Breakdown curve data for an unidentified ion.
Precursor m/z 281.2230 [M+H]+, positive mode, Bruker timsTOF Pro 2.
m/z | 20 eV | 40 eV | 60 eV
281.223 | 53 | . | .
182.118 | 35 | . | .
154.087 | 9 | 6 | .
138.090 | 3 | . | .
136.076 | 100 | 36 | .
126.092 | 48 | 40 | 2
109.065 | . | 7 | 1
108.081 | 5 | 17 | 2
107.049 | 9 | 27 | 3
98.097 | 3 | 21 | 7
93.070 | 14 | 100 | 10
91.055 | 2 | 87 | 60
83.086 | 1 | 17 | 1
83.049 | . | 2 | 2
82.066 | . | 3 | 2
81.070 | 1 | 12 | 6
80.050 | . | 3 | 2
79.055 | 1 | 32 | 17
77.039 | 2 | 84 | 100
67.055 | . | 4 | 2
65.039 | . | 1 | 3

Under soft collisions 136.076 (C8H10NO+) leads; under hard collisions 77.039 (C6H5+) leads.
1. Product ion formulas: 182.118 C10H16NO2+, 136.076 C8H10NO+, 126.092 C7H12NO+, 108.081 C7H10N+, 107.049 C7H7O+, 98.097 C6H12N+, 93.070 C7H9+, 91.055 C7H7+
2. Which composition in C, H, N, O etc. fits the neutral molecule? C16H28N2O2
3. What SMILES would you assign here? C1CCC(C)N(C(=O)N2CCC3(CC(OCC)C3)C2)C1
